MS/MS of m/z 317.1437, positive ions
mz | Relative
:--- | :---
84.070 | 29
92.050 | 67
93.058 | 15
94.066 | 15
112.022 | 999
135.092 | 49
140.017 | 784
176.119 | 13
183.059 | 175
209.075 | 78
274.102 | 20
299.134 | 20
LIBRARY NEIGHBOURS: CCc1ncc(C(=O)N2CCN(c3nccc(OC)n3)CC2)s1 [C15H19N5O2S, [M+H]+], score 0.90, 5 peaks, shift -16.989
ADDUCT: [M+H]+
FORMULA: C16H20N4OS
SMILES: CCc1ncc(C(=O)N2CCN(Cc3ccccn3)CC2)s1
INSTRUMENT: Bruker timsTOF Pro 2
COLLISION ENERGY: 40 eV
CCS: 178.1
